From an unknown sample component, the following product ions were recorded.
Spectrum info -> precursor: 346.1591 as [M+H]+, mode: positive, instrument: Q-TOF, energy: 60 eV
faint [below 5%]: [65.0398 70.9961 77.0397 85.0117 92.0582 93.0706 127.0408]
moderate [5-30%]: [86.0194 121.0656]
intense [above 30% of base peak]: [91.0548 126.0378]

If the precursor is [M+H]+, then M = 346.1591 - 1.0073 = 345.1518 Da.
Tolerance 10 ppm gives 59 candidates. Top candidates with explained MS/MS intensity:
C15H24FN3O3S -1.2 ppm, 100%
C12H22F3N3O5 +1.9 ppm, 100%
C18H23N3O2S +2.1 ppm, 100%
Product-ion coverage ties C18H23N3O2S with C12H22F3N3O5; formula assigned as C18H23N3O2S (+2.1 ppm, RDBE 9).
Annotated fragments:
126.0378 C6H8NS+, loss of C12H16N2O2
121.0656 C8H9O+, loss of C10H15N3OS
93.0706 C7H9+, loss of C11H15N3O2S
91.0548 C7H7+, loss of C11H17N3O2S; benzyl/tropylium
Which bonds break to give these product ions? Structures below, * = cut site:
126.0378 *Cc1nc(C)c(C)s1
121.0656 *Cc1ccccc1OC
93.0706 *Cc1ccccc1*
91.0548 *Cc1ccccc1*
ID: COc1ccccc1CN(C(=O)NCc1nc(C)c(C)s1)C1CC1  FORMULA: C18H23N3O2S
